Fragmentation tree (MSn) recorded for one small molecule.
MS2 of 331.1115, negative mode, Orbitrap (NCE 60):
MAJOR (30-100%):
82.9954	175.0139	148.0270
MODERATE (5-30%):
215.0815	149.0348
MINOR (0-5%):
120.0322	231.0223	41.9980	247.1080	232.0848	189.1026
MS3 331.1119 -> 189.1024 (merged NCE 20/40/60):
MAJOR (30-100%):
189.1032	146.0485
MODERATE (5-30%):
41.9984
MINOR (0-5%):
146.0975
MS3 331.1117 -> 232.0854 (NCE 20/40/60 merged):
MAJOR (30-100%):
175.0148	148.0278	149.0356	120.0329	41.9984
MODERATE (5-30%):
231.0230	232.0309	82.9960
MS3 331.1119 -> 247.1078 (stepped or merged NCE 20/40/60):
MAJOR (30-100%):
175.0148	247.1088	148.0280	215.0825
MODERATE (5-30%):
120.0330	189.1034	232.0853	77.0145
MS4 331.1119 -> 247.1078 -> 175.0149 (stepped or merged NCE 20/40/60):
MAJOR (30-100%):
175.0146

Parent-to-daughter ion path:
C17H19N2O3S- -(C6H6O2S)-> C11H13N2O-
C17H19N2O3S- -(C5H7S)-> C12H12N2O3-
C17H19N2O3S- -(C4H4S)-> C13H15N2O3-
Adduct	[M-H]-
Formula	C17H20N2O3S
Smiles	CCCCC(=O)Nc1ccc(NC(=O)c2cccs2)cc1OC
Name	N-[3-methoxy-4-(pentanoylamino)phenyl]thiophene-2-carboxamide
